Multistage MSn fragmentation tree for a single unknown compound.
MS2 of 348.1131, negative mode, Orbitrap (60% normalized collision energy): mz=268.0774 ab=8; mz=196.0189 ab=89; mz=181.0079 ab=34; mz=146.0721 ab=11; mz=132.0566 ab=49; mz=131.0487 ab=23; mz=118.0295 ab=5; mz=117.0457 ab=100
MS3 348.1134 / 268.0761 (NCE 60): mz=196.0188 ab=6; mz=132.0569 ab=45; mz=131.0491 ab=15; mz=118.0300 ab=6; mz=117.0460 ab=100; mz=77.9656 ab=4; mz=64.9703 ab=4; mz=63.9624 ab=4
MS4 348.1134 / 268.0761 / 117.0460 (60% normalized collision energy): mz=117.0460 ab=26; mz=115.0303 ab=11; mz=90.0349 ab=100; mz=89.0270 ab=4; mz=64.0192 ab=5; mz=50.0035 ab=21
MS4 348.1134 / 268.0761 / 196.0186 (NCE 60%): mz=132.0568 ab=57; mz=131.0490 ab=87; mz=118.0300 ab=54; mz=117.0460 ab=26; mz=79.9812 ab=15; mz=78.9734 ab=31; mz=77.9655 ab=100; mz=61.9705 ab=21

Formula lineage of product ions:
C15H18N5O3S-, minus C4H4N2 gives C11H14N3O3S-, minus C4H9NO3S gives C7H5N2-
C15H18N5O3S-, minus C4H4N2 gives C11H14N3O3S-, minus C4H8O gives C7H6N3O2S-
Adduct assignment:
[M-H]-
Top-ranked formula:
C15H19N5O3S
Report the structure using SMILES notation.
CC(C)(O)CNS(=O)(=O)c1ccc(C#N)cc1NCc1ccn[nH]1
